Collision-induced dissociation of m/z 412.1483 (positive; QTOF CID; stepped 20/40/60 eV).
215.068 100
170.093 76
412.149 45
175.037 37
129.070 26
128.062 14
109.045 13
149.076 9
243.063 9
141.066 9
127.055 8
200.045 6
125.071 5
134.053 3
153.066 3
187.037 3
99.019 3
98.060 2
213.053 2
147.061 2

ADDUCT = [M+H]+
FORMULA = C19H20F3N3O4
FRAGMENTS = 243.063 C12H10F3O2+, 215.068 C11H10F3O+, 175.037 C8H6F3O+, 153.066 C7H9N2O2+, 141.066 C6H9N2O2+, 129.070 C10H9+, 127.055 C10H7+, 125.071 C6H9N2O+
SMILES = O=C1NC(=O)C2(CCCN(C(=O)C3CC(c4ccc(OC(F)(F)F)cc4)C3)C2)N1
